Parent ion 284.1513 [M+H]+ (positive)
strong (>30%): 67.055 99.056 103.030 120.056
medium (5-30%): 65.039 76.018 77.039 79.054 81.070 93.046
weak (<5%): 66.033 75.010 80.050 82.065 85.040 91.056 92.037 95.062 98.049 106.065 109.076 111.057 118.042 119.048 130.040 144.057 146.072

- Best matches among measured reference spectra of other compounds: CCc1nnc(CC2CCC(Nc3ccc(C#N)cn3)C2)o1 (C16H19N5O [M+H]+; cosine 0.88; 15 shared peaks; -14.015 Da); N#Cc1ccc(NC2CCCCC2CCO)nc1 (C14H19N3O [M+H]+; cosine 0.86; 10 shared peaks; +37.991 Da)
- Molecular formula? C15H17N5O
- Which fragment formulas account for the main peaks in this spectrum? 120.056 C6H6N3+, 103.030 C6H3N2+, 67.055 C5H7+
- Assigned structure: Cc1nnc(CC2CCC(Nc3ccc(C#N)cn3)C2)o1
- Instrument: Bruker timsTOF Pro 2
- Collision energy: 60 eV
- CCS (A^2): 167.4
